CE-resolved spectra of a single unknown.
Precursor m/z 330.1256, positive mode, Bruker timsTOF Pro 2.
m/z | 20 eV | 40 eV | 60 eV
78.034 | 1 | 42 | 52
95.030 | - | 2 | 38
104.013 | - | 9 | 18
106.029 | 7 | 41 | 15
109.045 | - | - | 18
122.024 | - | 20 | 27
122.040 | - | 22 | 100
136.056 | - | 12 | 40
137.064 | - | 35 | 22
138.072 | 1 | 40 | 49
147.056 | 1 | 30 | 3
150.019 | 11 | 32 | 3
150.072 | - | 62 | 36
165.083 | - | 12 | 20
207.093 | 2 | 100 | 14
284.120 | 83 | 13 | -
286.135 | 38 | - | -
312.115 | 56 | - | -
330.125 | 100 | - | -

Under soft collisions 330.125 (C17H17FN3O3+) leads; under hard collisions 122.040 (C7H5FN+) leads.
1. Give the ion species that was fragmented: [M+H]+
2. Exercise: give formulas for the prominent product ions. 312.115 C17H15FN3O2+; 286.135 C16H17FN3O+; 284.120 C16H15FN3O+; 207.093 C11H12FN2O+; 165.083 C9H10FN2+; 150.072 C9H9FN+; 150.019 C7H4NO3+; 147.056 C8H7N2O+
3. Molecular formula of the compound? C17H16FN3O3
4. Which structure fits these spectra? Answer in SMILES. O=C(O)c1ccc(C(=O)N2CCN(c3cccc(F)c3)CC2)cn1
